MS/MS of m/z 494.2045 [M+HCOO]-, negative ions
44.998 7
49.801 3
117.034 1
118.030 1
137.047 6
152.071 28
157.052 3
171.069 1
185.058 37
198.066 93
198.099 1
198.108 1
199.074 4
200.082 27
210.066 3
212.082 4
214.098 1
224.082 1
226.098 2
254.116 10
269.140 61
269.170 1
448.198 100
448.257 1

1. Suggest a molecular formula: C24H27N5O4
2. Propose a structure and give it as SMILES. C1CN(C(=O)Nc2cc(OC)cc(OC)c2)CCN1c1ccc(-c2ccc(OC)cc2)nn1
3. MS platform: Orbitrap ID-X
4. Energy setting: NCE 15/20/60 merged
